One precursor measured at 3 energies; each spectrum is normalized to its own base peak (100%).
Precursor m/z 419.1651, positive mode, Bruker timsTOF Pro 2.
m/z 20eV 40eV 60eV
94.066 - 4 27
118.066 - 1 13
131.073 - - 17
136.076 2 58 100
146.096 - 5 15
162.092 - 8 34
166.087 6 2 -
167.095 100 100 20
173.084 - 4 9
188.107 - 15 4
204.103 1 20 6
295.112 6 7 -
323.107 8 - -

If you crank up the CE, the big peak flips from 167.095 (C9H13NO2+) to 136.076 (C8H10NO+).
Which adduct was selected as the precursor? [M+H]+
Annotate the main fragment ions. 188.107 C12H14NO+, 167.095 C9H13NO2+, 162.092 C10H12NO+, 146.096 C10H12N+, 136.076 C8H10NO+, 131.073 C9H9N+, 118.066 C8H8N+, 94.066 C6H8N+
Which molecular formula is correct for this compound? C21H26N2O5S
Structure, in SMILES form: CC(=O)N1CCc2ccc(S(=O)(=O)N3CCOCC3c3ccc(C)o3)cc2CC1
